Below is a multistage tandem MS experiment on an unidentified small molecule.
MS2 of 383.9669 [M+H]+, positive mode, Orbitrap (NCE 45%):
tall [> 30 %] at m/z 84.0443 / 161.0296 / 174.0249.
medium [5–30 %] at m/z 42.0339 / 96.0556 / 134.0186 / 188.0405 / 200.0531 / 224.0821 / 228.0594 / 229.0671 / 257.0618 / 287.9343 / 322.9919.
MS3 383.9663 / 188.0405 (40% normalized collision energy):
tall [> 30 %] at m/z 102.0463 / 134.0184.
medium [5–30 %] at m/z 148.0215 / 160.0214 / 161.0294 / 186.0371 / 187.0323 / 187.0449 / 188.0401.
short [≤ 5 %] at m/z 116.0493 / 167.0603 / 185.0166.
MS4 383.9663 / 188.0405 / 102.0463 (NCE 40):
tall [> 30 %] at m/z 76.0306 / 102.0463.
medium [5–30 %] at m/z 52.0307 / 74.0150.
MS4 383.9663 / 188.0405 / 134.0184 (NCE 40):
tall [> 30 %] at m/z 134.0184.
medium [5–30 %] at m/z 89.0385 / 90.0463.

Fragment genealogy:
C13H11IN3OS+, minus C3H3INO gives C10H8N2S+, minus C2H2N2 gives C8H6S+
{"formula": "C13H10IN3OS", "name": "2-[4-(4-Iodo-phenyl)-thiazol-2-yl]-5-methyl-2,4-dihydro-pyrazol-3-one", "smiles": "C1(C)=NN(c2nc(-c3ccc(I)cc3)cs2)C(=O)C1"}
